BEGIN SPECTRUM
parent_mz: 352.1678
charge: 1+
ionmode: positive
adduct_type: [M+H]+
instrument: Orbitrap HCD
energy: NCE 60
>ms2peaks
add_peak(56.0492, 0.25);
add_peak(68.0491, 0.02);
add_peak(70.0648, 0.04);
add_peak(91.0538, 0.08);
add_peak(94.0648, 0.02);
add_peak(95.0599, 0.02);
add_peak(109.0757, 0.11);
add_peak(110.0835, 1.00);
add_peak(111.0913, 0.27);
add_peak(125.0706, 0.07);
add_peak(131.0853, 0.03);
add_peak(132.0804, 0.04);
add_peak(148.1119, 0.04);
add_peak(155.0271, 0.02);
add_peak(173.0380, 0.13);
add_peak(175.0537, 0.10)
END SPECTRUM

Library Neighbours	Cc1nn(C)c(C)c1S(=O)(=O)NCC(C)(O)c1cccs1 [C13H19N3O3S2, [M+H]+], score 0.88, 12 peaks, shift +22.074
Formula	C17H25N3O3S
Fragments	173.0380 C6H9N2O2S+, 111.0913 C6H11N2+, 110.0835 C6H10N2+
Groups	methoxy, sulfonamide, benzene ring, pyrazole
Smiles	CCC(CNS(=O)(=O)c1c(C)nn(C)c1C)(OC)c1ccccc1
